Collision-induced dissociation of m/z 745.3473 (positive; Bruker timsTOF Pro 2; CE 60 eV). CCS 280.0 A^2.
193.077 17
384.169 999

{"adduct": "[2M+Na]+", "neutral_mass": "361.1790", "formula": "C22H23N3O2", "rdbe": "13", "smiles": "Cc1nc(C(=O)N2CCCN(Cc3ccccc3)c3ccccc32)c(C)o1"}
